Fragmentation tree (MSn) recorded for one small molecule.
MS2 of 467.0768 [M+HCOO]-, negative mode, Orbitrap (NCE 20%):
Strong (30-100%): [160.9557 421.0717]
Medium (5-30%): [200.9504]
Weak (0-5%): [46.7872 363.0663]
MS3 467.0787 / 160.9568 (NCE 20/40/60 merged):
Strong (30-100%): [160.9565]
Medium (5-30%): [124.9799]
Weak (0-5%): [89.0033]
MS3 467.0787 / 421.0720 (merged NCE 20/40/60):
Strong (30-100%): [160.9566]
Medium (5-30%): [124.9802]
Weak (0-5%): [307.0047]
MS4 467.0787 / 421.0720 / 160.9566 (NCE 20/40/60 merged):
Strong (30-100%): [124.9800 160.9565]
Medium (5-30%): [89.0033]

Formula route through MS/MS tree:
C21H21Cl2N2O6-, minus C15H18N2O5 gives C6H3Cl2O-
C21H21Cl2N2O6-, minus CH2O2 gives C20H19Cl2N2O4-, minus C14H16N2O3 gives C6H3Cl2O-
Molecular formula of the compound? C20H20Cl2N2O4
Predicted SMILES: CC1(C)COc2cc(NC(=O)COc3ccc(Cl)cc3Cl)ccc2N(C)C1=O
